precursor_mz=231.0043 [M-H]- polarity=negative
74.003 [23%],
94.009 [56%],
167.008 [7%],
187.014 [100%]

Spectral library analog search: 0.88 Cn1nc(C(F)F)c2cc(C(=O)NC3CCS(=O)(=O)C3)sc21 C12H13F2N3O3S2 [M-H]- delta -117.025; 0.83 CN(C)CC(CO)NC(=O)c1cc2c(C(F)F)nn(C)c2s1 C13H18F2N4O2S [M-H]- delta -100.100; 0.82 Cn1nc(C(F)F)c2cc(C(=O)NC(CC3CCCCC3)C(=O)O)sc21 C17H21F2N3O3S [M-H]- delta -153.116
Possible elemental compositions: C8H6F2N2O2S (-1.0 ppm), C6H8F3O4P (+1.5 ppm), C9H10FO2PS (-3.2 ppm), C5H4F4N2O4 (+3.7 ppm); 10 CHNOPSFCl formulas within 5 ppm
Identify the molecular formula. C8H6F2N2O2S
Interpreted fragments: 187.014 C7H5F2N2S-, 167.008 C7H4FN2S-
Substructures: carboxylic acid, thiophene, pyrazole
Propose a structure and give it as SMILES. Cn1nc(C(F)F)c2cc(C(=O)O)sc21
Annotated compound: 3-(difluoromethyl)-1-methyl-1H-thieno[2,3-c]pyrazole-5-carboxylic acid
Which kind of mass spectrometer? Orbitrap ID-X
Which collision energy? merged NCE 15/20/60
